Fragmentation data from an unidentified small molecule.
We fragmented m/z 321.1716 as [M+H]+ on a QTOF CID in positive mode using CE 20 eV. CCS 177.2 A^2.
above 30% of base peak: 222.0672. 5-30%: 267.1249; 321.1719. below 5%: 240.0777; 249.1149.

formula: C19H20N4O
groups: amide; benzene ring; pyrazole; pyrimidine
smiles: CCN(CC1CC1)C(=O)c1cnn2c(-c3ccccc3)ccnc12
name: N-(cyclopropylmethyl)-N-ethyl-7-phenylpyrazolo[1,5-a]pyrimidine-3-carboxamide
